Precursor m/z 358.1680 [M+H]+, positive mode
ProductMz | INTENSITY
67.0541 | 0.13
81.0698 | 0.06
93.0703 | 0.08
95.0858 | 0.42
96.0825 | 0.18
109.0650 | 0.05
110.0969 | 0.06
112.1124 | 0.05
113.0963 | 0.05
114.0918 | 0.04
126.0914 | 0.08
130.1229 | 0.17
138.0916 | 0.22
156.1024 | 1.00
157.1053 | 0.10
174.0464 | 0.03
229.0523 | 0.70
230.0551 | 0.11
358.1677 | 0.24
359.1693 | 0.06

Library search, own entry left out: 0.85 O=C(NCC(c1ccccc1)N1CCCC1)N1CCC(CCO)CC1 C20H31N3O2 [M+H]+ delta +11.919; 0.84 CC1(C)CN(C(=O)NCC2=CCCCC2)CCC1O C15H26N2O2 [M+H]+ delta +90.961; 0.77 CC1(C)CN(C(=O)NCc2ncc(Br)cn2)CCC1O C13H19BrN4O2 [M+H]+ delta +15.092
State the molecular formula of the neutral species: C18H20FN5O2
Product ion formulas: 229.0523 C11H6FN4O+, 156.1024 C8H14NO2+, 95.0858 C7H11+
Q: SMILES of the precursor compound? C(#N)c1c(F)cccc1-n1ccc(NC(=O)N2CCC(CCO)CC2)n1
Instrument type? Bruker timsTOF Pro 2
Which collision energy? stepped 20/40/60 eV
CCS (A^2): 189.1
